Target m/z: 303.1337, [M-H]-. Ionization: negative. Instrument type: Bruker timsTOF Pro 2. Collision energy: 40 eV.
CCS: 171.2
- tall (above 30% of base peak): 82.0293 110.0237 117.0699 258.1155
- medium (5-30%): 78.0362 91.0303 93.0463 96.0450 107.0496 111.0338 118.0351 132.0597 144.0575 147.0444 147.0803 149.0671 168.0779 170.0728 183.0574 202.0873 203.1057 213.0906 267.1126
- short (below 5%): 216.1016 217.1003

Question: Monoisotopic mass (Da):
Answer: 304.1423
Question: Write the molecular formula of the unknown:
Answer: C16H20N2O4
Question: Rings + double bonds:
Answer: 8
Question: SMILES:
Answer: O(C)c1cccc(C2(C(=O)N3CCC(O)(C(N)=O)C3)CC2)c1
